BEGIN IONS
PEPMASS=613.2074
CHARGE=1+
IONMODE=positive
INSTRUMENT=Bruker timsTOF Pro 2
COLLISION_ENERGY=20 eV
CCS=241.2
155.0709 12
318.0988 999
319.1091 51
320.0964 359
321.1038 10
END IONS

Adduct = [2M+Na]+
Formula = C14H18ClN3O2
